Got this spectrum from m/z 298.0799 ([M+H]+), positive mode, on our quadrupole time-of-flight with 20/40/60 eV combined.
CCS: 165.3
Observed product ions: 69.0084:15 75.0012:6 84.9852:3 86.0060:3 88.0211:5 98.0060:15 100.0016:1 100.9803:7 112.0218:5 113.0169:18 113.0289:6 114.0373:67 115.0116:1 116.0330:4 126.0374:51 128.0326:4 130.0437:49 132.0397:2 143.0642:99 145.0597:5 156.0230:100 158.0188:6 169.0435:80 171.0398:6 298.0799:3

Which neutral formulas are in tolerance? C11H15N5OS2 (+2.8 ppm), C10H20ClN3OS2 (-3.4 ppm), C16H9F2N3O (+4.2 ppm), C10H12ClN7O2 (-5.0 ppm), C12H15ClF3NO2 (-5.8 ppm); 46 CHNOPSFCl formulas within 10 ppm
Based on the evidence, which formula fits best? C11H15N5OS2
Suggested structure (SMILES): CCc1nnc(NC(=O)NCC(C)c2nccs2)s1
